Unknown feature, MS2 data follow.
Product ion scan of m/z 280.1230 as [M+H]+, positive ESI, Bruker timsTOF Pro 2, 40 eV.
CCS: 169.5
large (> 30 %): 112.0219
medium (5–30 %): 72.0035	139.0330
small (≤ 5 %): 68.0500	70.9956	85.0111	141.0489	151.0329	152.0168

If [M+H]+ is correct, the neutral compound is 280.1230 - 1.0073 = 279.1157 Da.
Accurate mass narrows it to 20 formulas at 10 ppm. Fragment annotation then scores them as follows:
C12H17N5OS +1.2 ppm, 93%
C9H18FN5O2S -2.9 ppm, 88%
C10H22N3O2PS -4.7 ppm, 88%
Formula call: C12H17N5OS | +1.2 ppm | RDBE 7
Formulas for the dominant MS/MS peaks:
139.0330 C6H7N2S+, loss of C6H11N3O
112.0219 C5H6NS+, loss of C7H12N4O
Parts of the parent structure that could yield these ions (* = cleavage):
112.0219 *Cc1nc(C)cs1
Solution: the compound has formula C12H17N5OS and SMILES Cc1csc(CNC(=O)c2cn(C(C)(C)C)nn2)n1.
